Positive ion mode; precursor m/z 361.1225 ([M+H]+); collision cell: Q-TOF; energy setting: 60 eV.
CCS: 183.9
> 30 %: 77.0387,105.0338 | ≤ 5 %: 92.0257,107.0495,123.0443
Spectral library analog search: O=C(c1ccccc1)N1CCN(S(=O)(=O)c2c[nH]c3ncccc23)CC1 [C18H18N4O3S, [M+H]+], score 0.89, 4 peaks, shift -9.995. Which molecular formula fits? C18H20N2O4S. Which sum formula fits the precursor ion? C18H21N2O4S+. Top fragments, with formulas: 105.0338 C7H5O+, 92.0257 C6H4O+, 77.0387 C6H5+. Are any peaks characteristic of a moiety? 105.0338 = benzoyl, 77.0387 = phenyl. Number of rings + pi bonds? 10. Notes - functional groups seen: amide; methoxy; sulfonamide; benzene ring; piperazine. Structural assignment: COc1ccc(S(=O)(=O)N2CCN(C(=O)c3ccccc3)CC2)cc1. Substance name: 1-benzoyl-4-(4-methoxybenzenesulfonyl)piperazine.
